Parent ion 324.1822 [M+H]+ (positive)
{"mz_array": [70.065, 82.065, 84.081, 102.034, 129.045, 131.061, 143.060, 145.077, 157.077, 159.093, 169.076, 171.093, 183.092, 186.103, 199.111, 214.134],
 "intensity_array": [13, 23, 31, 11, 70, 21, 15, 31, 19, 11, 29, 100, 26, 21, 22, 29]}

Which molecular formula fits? C18H21N5O. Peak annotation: 214.134 C13H16N3+; 183.092 C12H11N2+; 171.093 C11H11N2+; 169.076 C11H9N2+; 145.077 C9H9N2+; 129.045 C8H5N2+; 84.081 C5H10N+; 82.065 C5H8N+. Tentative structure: N#Cc1ccc(N2CCCN(Cc3noc(C4CC4)n3)CC2)cc1. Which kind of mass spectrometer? Bruker timsTOF Pro 2. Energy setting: 40 eV. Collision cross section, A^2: 181.3.
